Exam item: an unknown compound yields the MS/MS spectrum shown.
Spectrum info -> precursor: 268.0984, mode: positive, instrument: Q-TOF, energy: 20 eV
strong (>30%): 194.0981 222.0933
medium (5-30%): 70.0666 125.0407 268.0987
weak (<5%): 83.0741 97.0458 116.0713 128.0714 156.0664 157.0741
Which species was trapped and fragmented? [M+H]+. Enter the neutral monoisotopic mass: 267.0907. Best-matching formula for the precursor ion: C13H15FNO4+. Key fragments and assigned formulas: 222.0933 C12H13FNO2+, 194.0981 C11H13FNO+, 125.0407 C7H6FO+. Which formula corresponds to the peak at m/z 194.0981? C11H13FNO+. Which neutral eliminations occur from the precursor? CH2O2 (formic acid (or H2O + CO)) to 222.0933. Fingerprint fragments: 70.0666 = pyrrolinium (proline/pyrrolidine immonium). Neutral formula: C13H14FNO4. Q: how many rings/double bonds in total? 7. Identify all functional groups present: carboxylic acid, amide, benzene ring, pyrrolidine, aryl fluoride. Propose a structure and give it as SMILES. O=C(O)C1CCCN1C(=O)COc1ccccc1F.
